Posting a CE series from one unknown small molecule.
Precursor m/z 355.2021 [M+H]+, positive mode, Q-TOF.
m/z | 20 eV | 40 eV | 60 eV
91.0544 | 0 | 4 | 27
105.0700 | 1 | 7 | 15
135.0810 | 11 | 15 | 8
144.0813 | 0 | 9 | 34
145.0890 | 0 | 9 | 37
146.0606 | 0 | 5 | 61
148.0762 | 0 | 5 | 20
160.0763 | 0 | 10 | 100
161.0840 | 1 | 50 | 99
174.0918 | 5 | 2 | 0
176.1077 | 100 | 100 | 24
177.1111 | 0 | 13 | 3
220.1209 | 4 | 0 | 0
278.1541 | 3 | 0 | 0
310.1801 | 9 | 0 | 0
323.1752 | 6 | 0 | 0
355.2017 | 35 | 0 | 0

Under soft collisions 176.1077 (C11H14NO+) leads; under hard collisions 160.0763 (C10H10NO+) leads.
Q: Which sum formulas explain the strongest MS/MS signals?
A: 176.1077 C11H14NO+, 161.0840 C10H11NO+, 160.0763 C10H10NO+, 148.0762 C9H10NO+, 146.0606 C9H8NO+, 145.0890 C10H11N+, 144.0813 C10H10N+, 135.0810 C9H11O+
Q: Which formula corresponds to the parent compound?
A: C21H26N2O3
Q: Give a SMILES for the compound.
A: COCc1ccc(CNC(=O)CNc2c(OC)ccc3c2CCC3)cc1
